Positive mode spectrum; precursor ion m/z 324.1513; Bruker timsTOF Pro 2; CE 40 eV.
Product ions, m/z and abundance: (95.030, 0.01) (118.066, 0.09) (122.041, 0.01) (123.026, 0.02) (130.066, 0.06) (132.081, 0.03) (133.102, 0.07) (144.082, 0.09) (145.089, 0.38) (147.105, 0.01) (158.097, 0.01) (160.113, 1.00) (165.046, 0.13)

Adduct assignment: [M+H]+
Identify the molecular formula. C19H18FN3O
Enter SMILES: Fc1ccc(-c2nnc(CNc3cccc4c3CCCC4)o2)cc1
Chemical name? N-{[5-(4-fluorophenyl)-1,3,4-oxadiazol-2-yl]methyl}-5,6,7,8-tetrahydronaphthalen-1-amine
